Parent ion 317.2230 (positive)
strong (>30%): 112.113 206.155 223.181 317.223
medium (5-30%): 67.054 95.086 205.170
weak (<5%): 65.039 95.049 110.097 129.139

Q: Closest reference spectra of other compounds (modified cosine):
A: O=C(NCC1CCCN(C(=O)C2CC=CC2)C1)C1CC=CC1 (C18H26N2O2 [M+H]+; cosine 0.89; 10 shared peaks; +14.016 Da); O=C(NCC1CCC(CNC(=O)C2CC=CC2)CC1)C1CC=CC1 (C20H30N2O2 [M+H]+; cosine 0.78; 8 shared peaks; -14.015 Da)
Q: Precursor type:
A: [M+H]+
Q: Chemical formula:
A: C19H28N2O2
Q: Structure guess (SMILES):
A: C1C=CCC1C(=O)NCC1CCCCN(C(=O)C2CC=CC2)C1
Q: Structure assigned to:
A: N-{[1-(cyclopent-3-ene-1-carbonyl)azepan-3-yl]methyl}cyclopent-3-ene-1-carboxamide
Q: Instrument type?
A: Bruker timsTOF Pro 2
Q: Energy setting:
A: 20/40/60 eV combined
Q: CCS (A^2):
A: 178.8
